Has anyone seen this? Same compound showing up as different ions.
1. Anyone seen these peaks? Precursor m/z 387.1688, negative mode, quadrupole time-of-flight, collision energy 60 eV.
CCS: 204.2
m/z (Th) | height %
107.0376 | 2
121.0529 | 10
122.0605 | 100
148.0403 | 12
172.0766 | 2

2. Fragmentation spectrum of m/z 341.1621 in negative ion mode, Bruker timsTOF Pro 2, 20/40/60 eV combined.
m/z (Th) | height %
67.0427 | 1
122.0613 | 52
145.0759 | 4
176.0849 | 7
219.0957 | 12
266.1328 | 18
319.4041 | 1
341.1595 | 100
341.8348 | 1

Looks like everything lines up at 342.1706 from 387.1688 as [M+HCOO]-, 342.1694 from 341.1621 as [M-H]- neutral.
FORMULA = C18H22N4O3
FRAGMENTS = from the [M-H]- precursor, 176.0849 C9H10N3O-; 145.0759 C9H9N2-; 122.0613 C7H8NO-
NAME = N-(2-hydroxy-5-methylphenyl)-1-methyl-2-(1-methyl-1H-pyrazol-4-yl)-6-oxopiperidine-3-carboxamide
SMILES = Cc1ccc(O)c(NC(=O)C2CCC(=O)N(C)C2c2cnn(C)c2)c1
